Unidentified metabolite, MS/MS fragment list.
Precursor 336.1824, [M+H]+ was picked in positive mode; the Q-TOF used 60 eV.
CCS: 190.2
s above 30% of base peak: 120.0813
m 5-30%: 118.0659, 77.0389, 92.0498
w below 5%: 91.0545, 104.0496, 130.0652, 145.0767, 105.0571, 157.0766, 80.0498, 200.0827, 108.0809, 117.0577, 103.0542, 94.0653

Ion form [M+H]+; neutral M computed as 336.1824 - 1.0073 = 335.1751.
Mass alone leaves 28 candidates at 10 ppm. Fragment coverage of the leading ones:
C19H21N5O +1.5 ppm, 100%
C16H22FN5O2 -1.9 ppm, 100%
C17H26N3O2P -3.4 ppm, 100%
C18H26ClN3O -3.9 ppm, 99%
C16H25N5OS -8.5 ppm, 100%
Tied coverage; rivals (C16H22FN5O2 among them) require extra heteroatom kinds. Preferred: C19H21N5O, +1.5 ppm, RDBE 12.
Formulas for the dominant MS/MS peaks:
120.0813 C8H10N+, loss of C11H12N4O
118.0659 C8H8N+, loss of C11H14N4O
104.0496 C7H6N+, loss of C12H16N4O
92.0498 C6H6N+, loss of C13H16N4O
91.0545 C7H7+, loss of C12H15N5O
77.0389 C6H5+, loss of C13H17N5O; phenyl
Interpreted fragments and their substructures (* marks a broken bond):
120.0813 *CCc1ccncc1C
118.0659 *CCc1ccncc1C
104.0496 *Cc1ccncc1C
92.0498 *c1ccncc1C
Identity: 3-(5-methyl-1-phenyl-1H-pyrazol-4-yl)-1-[2-(3-methylpyridin-4-yl)ethyl]urea, C19H21N5O, structure Cc1cnccc1CCNC(=O)Nc1cnn(-c2ccccc2)c1C.
